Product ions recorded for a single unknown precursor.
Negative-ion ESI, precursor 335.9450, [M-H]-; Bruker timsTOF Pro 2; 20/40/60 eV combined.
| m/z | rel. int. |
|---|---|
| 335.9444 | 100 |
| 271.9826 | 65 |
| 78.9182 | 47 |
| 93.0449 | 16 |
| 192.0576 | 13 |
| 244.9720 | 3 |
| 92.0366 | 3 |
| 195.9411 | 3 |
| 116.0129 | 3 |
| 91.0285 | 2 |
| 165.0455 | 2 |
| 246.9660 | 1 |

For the [M-H]- case the neutral comes to 335.9450 + 1.0073 = 336.9523 Da.
The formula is C12H8BrN3O2S (+0.6 ppm, RDBE 10).
Taking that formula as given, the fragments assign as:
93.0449 C5H5N2-, loss of C7H2BrNO2S
78.9182 Br-, loss of C12H7N3O2S; bromide
Which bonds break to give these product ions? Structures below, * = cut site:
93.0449 *Nc1cccnc1
Taken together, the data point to 3-bromo-4-cyano-N-(pyridin-3-yl)benzene-1-sulfonamide (C12H8BrN3O2S; N#Cc1ccc(S(=O)(=O)Nc2cccnc2)cc1Br).
